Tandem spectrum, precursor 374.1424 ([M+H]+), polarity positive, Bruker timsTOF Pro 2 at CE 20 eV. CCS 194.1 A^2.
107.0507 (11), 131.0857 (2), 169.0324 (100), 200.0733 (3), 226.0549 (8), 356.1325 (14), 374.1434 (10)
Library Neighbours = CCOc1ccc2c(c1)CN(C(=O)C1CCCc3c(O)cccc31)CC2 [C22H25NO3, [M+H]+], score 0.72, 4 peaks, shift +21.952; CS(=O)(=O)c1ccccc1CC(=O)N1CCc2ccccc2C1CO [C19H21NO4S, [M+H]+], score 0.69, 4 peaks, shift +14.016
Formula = C20H23NO4S
Precursor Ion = C20H24NO4S+
Fragments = 356.1325 C20H22NO3S+; 226.0549 C10H12NO3S+; 169.0324 C8H9O2S+
Smiles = CN(Cc1ccc(S(C)(=O)=O)cc1)C(=O)C1(O)CCc2ccccc2C1
